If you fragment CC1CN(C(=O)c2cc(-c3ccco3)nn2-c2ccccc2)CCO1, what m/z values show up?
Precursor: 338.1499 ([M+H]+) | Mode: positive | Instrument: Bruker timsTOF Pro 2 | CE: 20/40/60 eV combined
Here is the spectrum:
Large at m/z 338.151	237.066.
Medium at m/z 181.076	179.061	155.063	154.066	128.057	127.055	106.030.
Small at m/z 280.109	208.063	129.069	116.052	77.039.
CCS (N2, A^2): 182.1
